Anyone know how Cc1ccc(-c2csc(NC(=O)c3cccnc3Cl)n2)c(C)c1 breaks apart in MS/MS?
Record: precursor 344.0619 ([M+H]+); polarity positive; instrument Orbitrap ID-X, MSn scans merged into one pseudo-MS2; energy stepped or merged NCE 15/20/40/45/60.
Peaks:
344.0615 ... 100 C17H15ClN3OS+; 308.0851 ... 6 C17H14N3OS+; 139.9895 ... 69 C6H3ClNO+
130.0775 ... 13; 130.0053 ... 12; 129.0697 ... 7
115.0541 ... 4; 111.9948 ... 20 C5H3ClN+; 94.0286 ... 5
84.9839 ... 6; 76.0181 ... 41 C5H2N+
